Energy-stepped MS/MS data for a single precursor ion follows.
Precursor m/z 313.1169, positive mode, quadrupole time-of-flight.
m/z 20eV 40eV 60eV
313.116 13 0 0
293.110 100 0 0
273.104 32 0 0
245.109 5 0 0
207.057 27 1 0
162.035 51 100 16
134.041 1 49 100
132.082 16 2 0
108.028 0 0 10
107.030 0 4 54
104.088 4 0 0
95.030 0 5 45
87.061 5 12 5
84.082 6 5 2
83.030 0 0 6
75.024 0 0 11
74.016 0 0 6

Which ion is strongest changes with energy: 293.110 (C15H15F2N2O2+) at the low end, 134.041 (C8H5FN+) at the high end.
ADDUCT: [M+H]+
FORMULA: C15H15F3N2O2
SMILES: C(C)(C)(NC(=O)c1cc(-c2ccc(F)cc2)no1)C(C)(F)F
